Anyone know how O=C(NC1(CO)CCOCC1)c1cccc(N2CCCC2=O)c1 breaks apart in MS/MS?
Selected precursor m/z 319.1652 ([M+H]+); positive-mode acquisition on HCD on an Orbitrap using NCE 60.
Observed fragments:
strong (>30%): 160.0754 [C10H10NO+] 178.0860 [C10H12NO2+] 188.0704 [C11H10NO2+]
medium (5-30%): 104.0491 [C7H6N+] 115.0539 [C9H7+] 117.0570 [C8H7N+] 117.0696 [C9H9+] 132.0441 [C8H6NO+] 132.0804 [C9H10N+] 162.0910 [C10H12NO+]
weak (<5%): 67.0540 [C5H7+] 69.0695 [C5H9+] 79.0539 [C6H7+] 97.0645 [C6H9O+] 105.0695
